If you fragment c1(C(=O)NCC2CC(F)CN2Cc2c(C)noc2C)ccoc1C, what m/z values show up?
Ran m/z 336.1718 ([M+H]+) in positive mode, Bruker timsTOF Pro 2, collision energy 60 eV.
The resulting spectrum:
#mass;rel. int.;ion
68.050;70;C4H6N+
82.065;3;C5H8N+
102.071;8;C5H9FN+
109.029;100;C6H5O2+
110.060;12;C6H8NO+
210.092;2;C11H13FNO2+
